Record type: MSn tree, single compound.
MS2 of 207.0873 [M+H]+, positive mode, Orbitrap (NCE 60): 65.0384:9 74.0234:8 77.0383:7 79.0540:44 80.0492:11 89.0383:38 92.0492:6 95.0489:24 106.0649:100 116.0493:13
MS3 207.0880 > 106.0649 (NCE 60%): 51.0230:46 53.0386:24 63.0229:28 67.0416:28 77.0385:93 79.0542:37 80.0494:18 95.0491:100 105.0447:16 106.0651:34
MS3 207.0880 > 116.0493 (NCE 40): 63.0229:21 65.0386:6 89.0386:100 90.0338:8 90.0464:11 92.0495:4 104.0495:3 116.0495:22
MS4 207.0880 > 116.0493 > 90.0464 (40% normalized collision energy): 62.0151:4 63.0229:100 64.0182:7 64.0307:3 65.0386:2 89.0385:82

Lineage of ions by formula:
C9H11N4O2+ -(CH5N3O2)-> C8H6N+ -(CN)-> C7H6+
formula: C9H10N4O2
name: 4-Azido-L-phenylalanine
smiles: [N-]=[N+]=Nc1ccc(CC(N)C(=O)O)cc1
